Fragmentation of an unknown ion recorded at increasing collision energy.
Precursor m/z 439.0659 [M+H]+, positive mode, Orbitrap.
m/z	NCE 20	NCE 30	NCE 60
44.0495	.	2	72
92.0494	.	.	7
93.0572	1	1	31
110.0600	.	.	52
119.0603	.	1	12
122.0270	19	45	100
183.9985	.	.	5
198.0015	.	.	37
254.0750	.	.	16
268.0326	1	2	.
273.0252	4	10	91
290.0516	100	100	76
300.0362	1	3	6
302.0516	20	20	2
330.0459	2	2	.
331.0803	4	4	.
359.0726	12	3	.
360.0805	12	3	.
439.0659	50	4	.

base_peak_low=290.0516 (C14H13ClN3S+); base_peak_high=122.0270 (C3H8NO2S+)
Question: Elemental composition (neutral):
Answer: C18H19ClN4O3S2
Question: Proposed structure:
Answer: Cc1cc(Cl)cc2sc(N(Cc3ccccn3)C(=O)CN(C)S(C)(=O)=O)nc12
